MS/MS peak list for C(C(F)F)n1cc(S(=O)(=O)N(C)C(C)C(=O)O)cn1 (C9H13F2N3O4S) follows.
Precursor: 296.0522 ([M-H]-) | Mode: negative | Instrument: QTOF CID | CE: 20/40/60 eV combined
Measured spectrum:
[mass=91.031, height=12 | mass=111.036, height=12 = C5H4FN2- | mass=131.043, height=81 = C5H5F2N2- | mass=195.005, height=100 = C5H5F2N2O2S- | mass=224.032, height=40 = C6H8F2N3O2S- | mass=276.046, height=3 = C9H11FN3O4S- | mass=296.053, height=53 = C9H12F2N3O4S-]
Collision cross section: 155.8
